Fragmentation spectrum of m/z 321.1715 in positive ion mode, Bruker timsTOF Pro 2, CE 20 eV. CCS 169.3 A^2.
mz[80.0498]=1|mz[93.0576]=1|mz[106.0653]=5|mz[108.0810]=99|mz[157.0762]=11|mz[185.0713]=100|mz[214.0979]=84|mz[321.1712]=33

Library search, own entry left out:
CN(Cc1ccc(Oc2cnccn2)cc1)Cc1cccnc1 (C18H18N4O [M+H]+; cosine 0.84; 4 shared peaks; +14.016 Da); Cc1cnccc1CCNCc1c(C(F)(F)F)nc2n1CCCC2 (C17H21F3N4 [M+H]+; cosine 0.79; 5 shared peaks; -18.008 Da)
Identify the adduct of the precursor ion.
[M+H]+
Write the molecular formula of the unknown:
C19H20N4O
Notes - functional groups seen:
tertiary amine; benzene ring; pyridine
Best-matching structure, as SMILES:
CC(c1cccnc1)N(C)Cc1ccc(Oc2cnccn2)cc1
